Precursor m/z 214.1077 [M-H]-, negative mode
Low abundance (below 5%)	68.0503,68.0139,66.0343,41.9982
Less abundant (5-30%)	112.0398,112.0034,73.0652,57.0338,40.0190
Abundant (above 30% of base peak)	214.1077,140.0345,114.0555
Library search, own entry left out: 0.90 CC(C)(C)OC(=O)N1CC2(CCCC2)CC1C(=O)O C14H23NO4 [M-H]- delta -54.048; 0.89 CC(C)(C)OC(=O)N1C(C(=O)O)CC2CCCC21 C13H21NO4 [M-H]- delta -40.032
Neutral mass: 215.1158
Determine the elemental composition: C10H17NO4
Fragmentation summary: 140.0345 C6H6NO3-; 114.0555 C5H8NO2-; 40.0190 C2H2N-
Predicted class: Amino acids, peptides, and analogues
Canonical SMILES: CC(C)(C)OC(=O)N1CCCC1C(=O)O
Compound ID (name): N-Boc-D-proline
Instrument: Orbitrap ID-X, MSn scans merged into one pseudo-MS2
Energy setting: stepped or merged NCE 20/30/40/60
